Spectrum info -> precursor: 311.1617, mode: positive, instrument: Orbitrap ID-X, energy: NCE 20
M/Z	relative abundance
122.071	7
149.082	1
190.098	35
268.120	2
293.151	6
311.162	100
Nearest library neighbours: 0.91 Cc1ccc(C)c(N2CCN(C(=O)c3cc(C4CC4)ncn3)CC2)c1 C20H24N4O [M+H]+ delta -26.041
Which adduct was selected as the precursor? [M+H]+
Determine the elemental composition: C16H18N6O
What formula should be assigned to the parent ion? C16H19N6O+
Determine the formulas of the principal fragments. 293.151 C16H17N6+; 190.098 C10H12N3O+; 122.071 C6H8N3+
Which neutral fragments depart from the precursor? H2O (water) to 293.151
Double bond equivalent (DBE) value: 11
Any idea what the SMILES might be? O=C(c1cc(C2CC2)ncn1)N1CCN(c2ncccn2)CC1
